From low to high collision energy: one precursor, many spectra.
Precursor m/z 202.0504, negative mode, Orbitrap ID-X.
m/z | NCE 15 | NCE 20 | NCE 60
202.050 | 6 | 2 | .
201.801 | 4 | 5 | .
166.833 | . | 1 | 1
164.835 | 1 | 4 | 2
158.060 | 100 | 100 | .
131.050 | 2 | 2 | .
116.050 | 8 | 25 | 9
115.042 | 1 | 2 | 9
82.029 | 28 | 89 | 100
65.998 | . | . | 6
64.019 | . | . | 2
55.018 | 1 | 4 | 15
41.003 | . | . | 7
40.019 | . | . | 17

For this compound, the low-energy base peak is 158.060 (C10H8NO-) and the high-energy base peak is 82.029 (C4H4NO-).
1. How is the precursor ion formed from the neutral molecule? [M-H]-
2. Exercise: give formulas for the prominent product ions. 158.060 C10H8NO-, 116.050 C8H6N-, 82.029 C4H4NO-
3. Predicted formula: C11H9NO3
4. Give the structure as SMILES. Cc1onc(-c2ccccc2)c1C(=O)O
